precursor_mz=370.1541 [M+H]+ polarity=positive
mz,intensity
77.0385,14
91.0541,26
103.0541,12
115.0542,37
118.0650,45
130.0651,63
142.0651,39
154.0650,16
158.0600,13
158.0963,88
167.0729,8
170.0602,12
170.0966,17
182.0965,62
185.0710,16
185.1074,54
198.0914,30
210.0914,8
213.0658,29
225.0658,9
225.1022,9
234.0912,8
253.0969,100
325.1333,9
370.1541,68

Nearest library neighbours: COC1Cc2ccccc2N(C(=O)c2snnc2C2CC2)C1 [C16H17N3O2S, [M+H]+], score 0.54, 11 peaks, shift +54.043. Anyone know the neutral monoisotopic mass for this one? 369.1477. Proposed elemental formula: C23H19N3O2. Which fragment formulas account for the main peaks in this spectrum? 253.0969 C15H13N2O2+, 185.1074 C12H13N2+, 182.0965 C13H12N+, 158.0963 C11H12N+, 130.0651 C9H8N+. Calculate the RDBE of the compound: 16. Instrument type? Orbitrap ID-X, MSn scans merged into one pseudo-MS2. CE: stepped or merged NCE 20/30/40/60.
